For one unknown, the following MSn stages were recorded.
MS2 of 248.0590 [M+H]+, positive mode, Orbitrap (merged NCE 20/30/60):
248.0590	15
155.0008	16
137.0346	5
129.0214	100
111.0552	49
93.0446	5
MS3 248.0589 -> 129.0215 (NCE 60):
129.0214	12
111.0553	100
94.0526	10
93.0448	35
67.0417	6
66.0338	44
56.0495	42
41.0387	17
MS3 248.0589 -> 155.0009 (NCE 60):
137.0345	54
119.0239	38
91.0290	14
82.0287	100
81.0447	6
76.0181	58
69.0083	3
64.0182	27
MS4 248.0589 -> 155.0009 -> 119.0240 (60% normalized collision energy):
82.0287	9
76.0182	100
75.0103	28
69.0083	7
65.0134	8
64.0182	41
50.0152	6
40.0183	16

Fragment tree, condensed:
C12H11ClN3O+ -(C7H5NO)-> C5H6ClN2+
C12H11ClN3O+ -(C6H7N)-> C6H4ClN2O+ -(ClH)-> C6H3N2O+
{"formula": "C12H10ClN3O", "class": "Pyridines and derivatives / Halopyridines", "smiles": "O=C(Nc1ccccc1)Nc1ccnc(Cl)c1", "name": "Forchlorfenuron"}
